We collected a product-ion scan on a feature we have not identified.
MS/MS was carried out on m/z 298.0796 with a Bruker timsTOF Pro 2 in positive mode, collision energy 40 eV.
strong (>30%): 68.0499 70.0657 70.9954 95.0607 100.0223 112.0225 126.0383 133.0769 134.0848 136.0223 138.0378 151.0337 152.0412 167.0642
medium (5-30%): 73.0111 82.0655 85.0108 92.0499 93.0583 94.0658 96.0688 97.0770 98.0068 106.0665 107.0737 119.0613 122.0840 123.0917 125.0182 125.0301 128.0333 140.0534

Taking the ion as [M+H]+, the neutral mass is 298.0796 - 1.0073 = 297.0723 Da.
Tolerance 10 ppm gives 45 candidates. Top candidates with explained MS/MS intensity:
C11H15N5OS2 +1.8 ppm, 98%
C8H16FN5O2S2 -2.1 ppm, 100%
C8H13F2N5O3S +5.4 ppm, 100%
Coverage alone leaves C11H15N5OS2 and C8H16FN5O2S2 tied. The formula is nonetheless C11H15N5OS2 (+1.8 ppm, RDBE 7).
Assigned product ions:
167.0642 C8H11N2S+, loss of C3H5N3OS
152.0412 C7H8N2S+, loss of C4H8N3OS
112.0225 C5H6NS+, loss of C6H10N4OS
100.0223 C4H6NS+, loss of C7H10N4OS
68.0499 C4H6N+, loss of C7H10N4OS2
Here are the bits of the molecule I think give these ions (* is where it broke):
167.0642 *Cc1csc(N(C)C2CC2)n1
152.0412 *c1csc(N(C)C2CC2)n1
100.0223 *Cc1csc(*)n1
68.0499 *N(C)C1CC1
It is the C11H15N5OS2 compound drawn as CN(c1nc(CSc2n[nH]c(=O)n2C)cs1)C1CC1.
